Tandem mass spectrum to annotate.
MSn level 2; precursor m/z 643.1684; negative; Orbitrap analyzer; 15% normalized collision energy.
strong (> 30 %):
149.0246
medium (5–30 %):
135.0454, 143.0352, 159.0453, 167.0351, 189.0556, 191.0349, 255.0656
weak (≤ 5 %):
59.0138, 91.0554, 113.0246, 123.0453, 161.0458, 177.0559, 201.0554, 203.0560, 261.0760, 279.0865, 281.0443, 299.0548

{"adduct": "[M+HCOO]-", "formula": "C30H30O13", "smiles": "O=C1C=CC(O)(CC(=O)OCC2OC(OC(=O)CC3(O)C=CC(=O)C=C3)C(OC(=O)Cc3ccccc3)C(O)C2O)C=C1", "name": "Jacaglabroside b", "reported_from": "Jacaranda glabra"}
